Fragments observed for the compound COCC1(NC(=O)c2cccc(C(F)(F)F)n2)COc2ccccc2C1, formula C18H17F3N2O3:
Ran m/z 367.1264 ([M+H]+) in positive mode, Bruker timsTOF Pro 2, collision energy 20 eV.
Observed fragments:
- high (over 30%): 145.065 [C10H9O+] 335.101 [C17H14F3N2O2+] 367.127 [C18H18F3N2O3+]
- mid (5 to 30%): 131.050 [C9H7O+] 133.065 [C9H9O+] 177.091 [C11H13O2+] 191.043 [C7H6F3N2O+]
- low (up to 5%): 163.075 [C10H11O2+] 203.043 [C8H6F3N2O+]
CCS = 175.6
